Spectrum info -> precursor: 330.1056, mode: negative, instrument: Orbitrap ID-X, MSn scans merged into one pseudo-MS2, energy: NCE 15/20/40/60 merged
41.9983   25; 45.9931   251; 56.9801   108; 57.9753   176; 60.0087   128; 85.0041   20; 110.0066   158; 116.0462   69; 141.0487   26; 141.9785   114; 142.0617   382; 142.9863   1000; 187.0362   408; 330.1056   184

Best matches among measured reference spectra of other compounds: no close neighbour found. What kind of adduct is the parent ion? [M-H]-. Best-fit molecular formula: C12H21N5O2S2. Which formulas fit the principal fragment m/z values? 187.0362 C7H11N2S2-, 142.9863 C5H5NS2-, 142.0617 C5H8N3O2-. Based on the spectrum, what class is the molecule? Azoles / Thiazoles. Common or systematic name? Axid Ar. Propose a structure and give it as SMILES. CNC(=C[N+](=O)[O-])NCCSCc1csc(CN(C)C)n1.
